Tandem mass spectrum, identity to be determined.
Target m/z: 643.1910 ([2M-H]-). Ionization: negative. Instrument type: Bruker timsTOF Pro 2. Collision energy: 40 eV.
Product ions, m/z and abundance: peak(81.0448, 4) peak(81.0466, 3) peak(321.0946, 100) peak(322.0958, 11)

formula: C15H16ClFN4O
rdbe: 9
groups: amide, aniline nitrogen, benzene ring, pyrrolidine, pyrazole, aryl fluoride, aryl chloride
smiles: O=C(Cc1ccn[nH]1)NC1CCN(c2ccc(F)c(Cl)c2)C1
name: N-[1-(3-chloro-4-fluorophenyl)pyrrolidin-3-yl]-2-(1H-pyrazol-5-yl)acetamide
